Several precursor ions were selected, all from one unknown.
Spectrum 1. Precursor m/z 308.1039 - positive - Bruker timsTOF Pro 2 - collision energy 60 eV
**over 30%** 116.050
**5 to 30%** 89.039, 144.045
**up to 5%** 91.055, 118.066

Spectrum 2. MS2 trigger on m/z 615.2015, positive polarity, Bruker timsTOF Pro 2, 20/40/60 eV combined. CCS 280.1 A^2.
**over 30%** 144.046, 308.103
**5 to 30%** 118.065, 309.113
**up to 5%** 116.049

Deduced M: 307.0966 from 308.1039 as [M+H]+, 307.0971 from 615.2015 as [2M+H]+.
{"formula": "C17H13N3O3", "fragments": "from the [M+H]+ precursor, 144.045 C9H6NO+; 118.066 C8H8N+; 116.050 C8H6N+", "smiles": "Cn1c(=O)oc2cc(NC(=O)c3ccc4cc[nH]c4c3)ccc21"}
